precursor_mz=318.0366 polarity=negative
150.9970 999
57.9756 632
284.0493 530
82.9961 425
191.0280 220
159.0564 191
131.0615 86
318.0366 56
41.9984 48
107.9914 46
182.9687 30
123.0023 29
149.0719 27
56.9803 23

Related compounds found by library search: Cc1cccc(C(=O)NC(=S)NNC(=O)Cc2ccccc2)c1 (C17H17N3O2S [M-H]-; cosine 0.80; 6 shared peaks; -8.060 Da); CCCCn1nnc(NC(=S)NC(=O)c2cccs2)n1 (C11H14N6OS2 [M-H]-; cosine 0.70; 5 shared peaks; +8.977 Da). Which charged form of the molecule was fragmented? [M-H]-. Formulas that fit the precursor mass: C9H13F4N3OS2 (+0.8 ppm), C7H16ClFN5O2PS (+1.2 ppm), C14H13N3O2S2 (-3.3 ppm); 35 CHNOPSFCl formulas within 5 ppm. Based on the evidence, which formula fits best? C14H13N3O2S2. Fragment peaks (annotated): 191.0280 C9H7N2OS-; 182.9687 C6H3N2OS2-; 131.0615 C8H7N2-; 107.9914 C5H2NS-; 82.9961 C4H3S-; 57.9756 CNS-; 41.9984 CNO-. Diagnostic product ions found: 41.9984 = cyanate. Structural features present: amide; benzene ring; thiophene. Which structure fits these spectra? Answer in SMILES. Cc1cccc(C(=O)NNC(=S)NC(=O)c2cccs2)c1. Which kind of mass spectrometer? Orbitrap ID-X, MSn scans merged into one pseudo-MS2. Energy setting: merged NCE 15/20/40/60.
